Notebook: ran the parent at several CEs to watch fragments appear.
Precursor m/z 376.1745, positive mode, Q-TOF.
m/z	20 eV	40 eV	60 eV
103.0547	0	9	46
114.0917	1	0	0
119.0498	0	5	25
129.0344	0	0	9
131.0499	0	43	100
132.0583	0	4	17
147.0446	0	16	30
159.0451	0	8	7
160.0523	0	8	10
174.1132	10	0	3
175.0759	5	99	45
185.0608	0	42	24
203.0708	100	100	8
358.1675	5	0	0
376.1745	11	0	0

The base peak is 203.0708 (C12H11O3+) when the collision energy is low and 131.0499 (C9H7O+) when it is high.
- Anyone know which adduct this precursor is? [M+H]+
- Write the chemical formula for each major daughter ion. 203.0708 C12H11O3+, 185.0608 C12H9O2+, 175.0759 C11H11O2+, 174.1132 C8H16NO3+, 147.0446 C9H7O2+, 132.0583 C9H8O+, 131.0499 C9H7O+, 119.0498 C8H7O+
- Neutral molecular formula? C20H25NO6
- Structure, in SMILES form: O=C(O)CCN(C(=O)C1CC1c1ccc2c(c1)OCCO2)C1CCOCC1
